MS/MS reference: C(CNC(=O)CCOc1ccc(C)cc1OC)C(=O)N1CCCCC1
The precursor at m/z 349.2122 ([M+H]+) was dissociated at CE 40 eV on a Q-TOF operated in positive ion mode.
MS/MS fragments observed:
ms2 <- data.frame(Mz = c(86.0970, 112.0767, 126.0561, 136.0528, 140.1080, 151.0763, 157.1340, 192.1028, 193.0867, 204.1021, 205.0999, 264.1237),
  height = c(42, 11, 3, 22, 87, 27, 11, 5, 100, 21, 5, 13),
  assignment = c("C5H12N+", "C6H10NO+", "C6H8NO2+", "C8H8O2+", "C8H14NO+", "C9H11O2+", "C8H17N2O+", "C11H14NO2+", "C11H13O3+", "C12H14NO2+", NA, "C14H18NO4+"))
Ion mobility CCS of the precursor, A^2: 188.9
